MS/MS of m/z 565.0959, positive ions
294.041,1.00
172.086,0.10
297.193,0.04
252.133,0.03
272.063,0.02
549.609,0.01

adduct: [2M+Na]+
formula: C12H9N5OS
instrument: Bruker timsTOF Pro 2
collision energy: 40 eV
ccs: 225.8
